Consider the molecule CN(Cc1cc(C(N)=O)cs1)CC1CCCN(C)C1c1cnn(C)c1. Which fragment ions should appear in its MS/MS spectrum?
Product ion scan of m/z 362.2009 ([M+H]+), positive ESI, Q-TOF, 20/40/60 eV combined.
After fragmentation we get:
140.017	100	C6H6NOS+
183.059	58	C8H11N2OS+
113.006	24	C5H5OS+
362.201	5	C18H28N5OS+
192.150	4	C11H18N3+
185.057	3
85.011	2	C4H5S+
